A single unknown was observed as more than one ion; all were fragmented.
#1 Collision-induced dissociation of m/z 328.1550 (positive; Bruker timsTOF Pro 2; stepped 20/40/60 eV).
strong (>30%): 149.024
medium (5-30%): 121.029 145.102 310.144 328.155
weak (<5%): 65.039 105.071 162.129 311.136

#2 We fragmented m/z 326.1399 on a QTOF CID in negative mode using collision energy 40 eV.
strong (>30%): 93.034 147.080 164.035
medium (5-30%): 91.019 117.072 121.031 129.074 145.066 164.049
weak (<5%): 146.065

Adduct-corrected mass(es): 327.1477 from 328.1550 as [M+H]+, 327.1472 from 326.1399 as [M-H]-.
Provide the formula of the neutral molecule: C19H21NO4. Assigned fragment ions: from the [M-H]- precursor, 164.035 C8H6NO3-; 145.066 C10H9O-; 117.072 C9H9-; 93.034 C6H5O-; 91.019 C6H3O-. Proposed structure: Cc1ccc(CC(CO)CNC(=O)c2ccc3c(c2)OCO3)cc1.
